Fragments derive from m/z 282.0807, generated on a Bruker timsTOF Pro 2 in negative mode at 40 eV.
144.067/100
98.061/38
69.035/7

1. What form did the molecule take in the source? [M-H]-
2. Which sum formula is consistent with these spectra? C13H17NO4S
3. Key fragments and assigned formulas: 144.067 C6H10NO3-; 98.061 C5H8NO-; 69.035 C4H5O-
4. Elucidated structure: Cc1ccc(CC(=O)N2CCC(O)(C(=O)O)CC2)s1
